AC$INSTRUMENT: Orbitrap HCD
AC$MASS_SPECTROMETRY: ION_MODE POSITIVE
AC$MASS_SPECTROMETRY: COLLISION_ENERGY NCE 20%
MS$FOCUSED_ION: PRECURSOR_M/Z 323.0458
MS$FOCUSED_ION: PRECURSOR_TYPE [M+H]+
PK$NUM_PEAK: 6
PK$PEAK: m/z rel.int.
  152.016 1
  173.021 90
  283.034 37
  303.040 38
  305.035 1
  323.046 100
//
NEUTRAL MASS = 322.0388
CANDIDATE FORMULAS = C15H9F3N2OS (-0.8 ppm), C11H15ClN2O5S (-1.5 ppm), C15H7ClN6O (+4.8 ppm); 55 CHNOPSFCl formulas within 5 ppm
FORMULA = C15H9F3N2OS
PRECURSOR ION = C15H10F3N2OS+
FRAGMENTS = 303.040 C15H9F2N2OS+; 283.034 C15H8FN2OS+; 173.021 C8H4F3O+
RDBE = 11
SMILES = O=C(Nc1nc2ccccc2s1)c1ccccc1C(F)(F)F
